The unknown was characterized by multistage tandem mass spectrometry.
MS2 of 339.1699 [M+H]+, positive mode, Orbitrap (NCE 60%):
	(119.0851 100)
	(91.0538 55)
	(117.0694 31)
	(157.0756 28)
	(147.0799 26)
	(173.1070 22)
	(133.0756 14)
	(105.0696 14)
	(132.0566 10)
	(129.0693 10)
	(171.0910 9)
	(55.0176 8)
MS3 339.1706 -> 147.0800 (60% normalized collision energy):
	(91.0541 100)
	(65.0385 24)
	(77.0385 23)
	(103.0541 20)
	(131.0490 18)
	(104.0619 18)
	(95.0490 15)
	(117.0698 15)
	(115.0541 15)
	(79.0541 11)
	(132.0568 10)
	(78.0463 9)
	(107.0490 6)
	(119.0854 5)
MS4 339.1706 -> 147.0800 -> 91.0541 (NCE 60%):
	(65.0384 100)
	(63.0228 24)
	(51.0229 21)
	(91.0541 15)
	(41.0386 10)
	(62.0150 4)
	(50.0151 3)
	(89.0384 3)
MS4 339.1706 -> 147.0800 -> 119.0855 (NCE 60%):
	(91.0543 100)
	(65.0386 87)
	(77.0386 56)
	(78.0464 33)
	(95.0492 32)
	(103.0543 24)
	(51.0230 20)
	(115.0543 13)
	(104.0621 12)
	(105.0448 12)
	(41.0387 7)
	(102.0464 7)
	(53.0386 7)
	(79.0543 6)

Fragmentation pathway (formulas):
C20H23N2O3+ -(C10H12N2O2)-> C10H11O+ -(C3H4O)-> C7H7+
C20H23N2O3+ -(C10H12N2O2)-> C10H11O+ -(CO)-> C9H11+
Empirical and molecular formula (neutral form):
C20H22N2O3
What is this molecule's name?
2-(2-methyl-1H-benzimidazol-1-yl)-1-[(3-methylphenoxy)methyl]ethyl acetate
Proposed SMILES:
CC(=O)OC(COc1cccc(C)c1)Cn1c(C)nc2ccccc21
